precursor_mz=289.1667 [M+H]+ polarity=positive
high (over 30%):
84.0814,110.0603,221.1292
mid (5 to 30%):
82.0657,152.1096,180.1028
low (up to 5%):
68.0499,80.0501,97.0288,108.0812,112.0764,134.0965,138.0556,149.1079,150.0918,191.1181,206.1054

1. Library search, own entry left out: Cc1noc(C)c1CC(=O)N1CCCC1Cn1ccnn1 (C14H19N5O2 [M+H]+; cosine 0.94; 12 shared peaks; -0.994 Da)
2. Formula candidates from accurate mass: C15H20N4O2 (+2.8 ppm), C14H25ClN2O2 (-3.6 ppm), C9H22F2N4O4 (-5.2 ppm); 16 CHNOPSFCl formulas within 10 ppm
3. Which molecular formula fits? C15H20N4O2
4. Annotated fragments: 221.1292 C12H17N2O2+, 180.1028 C10H14NO2+, 110.0603 C6H8NO+, 84.0814 C5H10N+, 82.0657 C5H8N+
5. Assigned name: 2-(3,5-dimethyl-1,2-oxazol-4-yl)-1-{2-[(1H-pyrazol-1-yl)methyl]pyrrolidin-1-yl}ethan-1-one
6. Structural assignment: Cc1noc(C)c1CC(=O)N1CCCC1Cn1cccn1
7. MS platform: Bruker timsTOF Pro 2
8. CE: 40 eV
9. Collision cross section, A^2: 166.7
